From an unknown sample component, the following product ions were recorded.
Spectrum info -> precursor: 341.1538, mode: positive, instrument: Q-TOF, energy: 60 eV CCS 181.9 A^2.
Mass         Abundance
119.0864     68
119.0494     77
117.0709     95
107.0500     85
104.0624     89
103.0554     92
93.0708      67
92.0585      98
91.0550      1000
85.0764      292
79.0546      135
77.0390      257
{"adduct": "[M+H]+", "precursor_ion": "C16H25N2O4S+", "formula": "C16H24N2O4S", "rdbe": "6", "groups": "amide; methoxy; sulfonamide; benzene ring; piperazine", "smiles": "COc1ccc(C(C)C)cc1S(=O)(=O)N1CCN(C(C)=O)CC1"}
